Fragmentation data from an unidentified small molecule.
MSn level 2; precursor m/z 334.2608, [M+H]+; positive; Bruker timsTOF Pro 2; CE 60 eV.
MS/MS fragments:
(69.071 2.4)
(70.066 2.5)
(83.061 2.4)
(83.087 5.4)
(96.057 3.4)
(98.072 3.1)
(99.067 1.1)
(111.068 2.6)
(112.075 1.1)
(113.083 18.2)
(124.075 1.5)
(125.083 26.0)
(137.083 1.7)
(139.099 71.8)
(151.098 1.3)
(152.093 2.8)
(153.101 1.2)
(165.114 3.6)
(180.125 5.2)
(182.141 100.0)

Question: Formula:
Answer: C18H31N5O
Question: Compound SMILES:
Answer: Cc1nnc(N2CCN(C(=O)C3CC(C)CC(C)(C)C3)CC2)n1C
